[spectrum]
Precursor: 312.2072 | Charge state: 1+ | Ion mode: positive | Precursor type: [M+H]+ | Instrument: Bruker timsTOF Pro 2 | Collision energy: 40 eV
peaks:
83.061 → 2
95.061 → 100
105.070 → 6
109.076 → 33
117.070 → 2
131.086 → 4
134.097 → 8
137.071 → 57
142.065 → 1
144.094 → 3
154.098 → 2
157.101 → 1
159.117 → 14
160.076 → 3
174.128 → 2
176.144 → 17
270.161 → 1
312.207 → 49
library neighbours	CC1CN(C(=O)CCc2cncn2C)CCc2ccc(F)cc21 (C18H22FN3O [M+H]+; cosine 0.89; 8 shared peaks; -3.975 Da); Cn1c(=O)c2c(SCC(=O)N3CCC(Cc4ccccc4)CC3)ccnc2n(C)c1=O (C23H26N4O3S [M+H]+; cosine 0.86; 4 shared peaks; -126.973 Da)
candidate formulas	C19H25N3O (+0.5 ppm), C9H26FN9S (-5.4 ppm), C12H22FN9 (+5.5 ppm), C13H27F2N3O3 (-6.8 ppm); 16 CHNOPSFCl formulas within 10 ppm
formula	C19H25N3O
fragments	176.144 C12H18N+; 159.117 C12H15+; 137.071 C7H9N2O+; 134.097 C9H12N+; 131.086 C10H11+; 109.076 C6H9N2+; 105.070 C8H9+; 95.061 C5H7N2+
smiles	Cc1ccc(C2CC(C)N(C(=O)CCc3cncn3C)C2)cc1
